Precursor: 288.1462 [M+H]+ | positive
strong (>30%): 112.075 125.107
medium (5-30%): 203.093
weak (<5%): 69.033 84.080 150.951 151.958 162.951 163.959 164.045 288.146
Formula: C14H17N5O2
Fragments: 203.093 C10H11N4O+, 125.107 C7H13N2+, 112.075 C6H10NO+, 84.080 C5H10N+
Groups: amide, lactam, pyridine
Smiles: CN(CCN1CCCC1=O)C(=O)c1cccc2ncnn12
Instrument: Orbitrap ID-X
Collision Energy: NCE 30
